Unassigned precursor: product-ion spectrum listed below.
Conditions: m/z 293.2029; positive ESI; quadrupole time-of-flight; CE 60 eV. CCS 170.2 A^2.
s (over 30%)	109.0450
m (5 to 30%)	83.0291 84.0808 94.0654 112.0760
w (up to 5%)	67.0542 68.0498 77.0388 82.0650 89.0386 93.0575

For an [M+H]+ ion, the uncharged species has mass 293.2029 - 1.0073 = 292.1956 Da.
10 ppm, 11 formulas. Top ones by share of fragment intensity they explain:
C17H25FN2O +1.8 ppm, 100%
C20H24N2 +5.7 ppm, 22%
C10H22F2N8 +7.1 ppm, 34%
C12H28N4O2S +8.0 ppm, 90%
In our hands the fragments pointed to C17H25FN2O: +1.8 ppm, RDBE 6.
Annotated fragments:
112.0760 C6H10NO+, loss of C11H16FN
109.0450 C7H6F+, loss of C10H20N2O; fluorobenzyl
94.0654 C6H8N+, loss of C11H18FNO
84.0808 C5H10N+, loss of C12H16FNO; tetrahydropyridinium (piperidine type)
82.0650 C5H8N+, loss of C12H18FNO
Cleavage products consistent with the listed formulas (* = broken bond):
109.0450 *Cc1cccc(F)c1
84.0808 *C1CCN(*)CC1
82.0650 *C1CCN(*)CC1
Result: 1-[4-(3-fluorophenyl)butan-2-yl]-N-methylpiperidine-4-carboxamide | C17H25FN2O | CNC(=O)C1CCN(C(C)CCc2cccc(F)c2)CC1
